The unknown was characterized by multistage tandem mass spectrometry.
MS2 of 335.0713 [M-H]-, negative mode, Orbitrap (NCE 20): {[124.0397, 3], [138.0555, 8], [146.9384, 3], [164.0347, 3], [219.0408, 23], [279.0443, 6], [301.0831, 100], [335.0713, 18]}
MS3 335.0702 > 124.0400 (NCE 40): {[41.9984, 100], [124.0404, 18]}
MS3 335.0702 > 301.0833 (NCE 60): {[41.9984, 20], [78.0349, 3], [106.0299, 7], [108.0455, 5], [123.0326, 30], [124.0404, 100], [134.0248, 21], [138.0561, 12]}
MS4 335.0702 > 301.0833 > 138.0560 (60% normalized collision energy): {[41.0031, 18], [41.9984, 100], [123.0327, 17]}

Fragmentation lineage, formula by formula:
C15H15N2O5S- -(C9H9NO3S)-> C6H6NO2-
C15H15N2O5S- -(H2S)-> C15H13N2O5- -(C8H5NO3)-> C7H8NO2-
Formula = C15H16N2O5S
Smiles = CC1SC(C)C(=O)N(CC(=O)Nc2ccc3c(c2)OCO3)C1=O
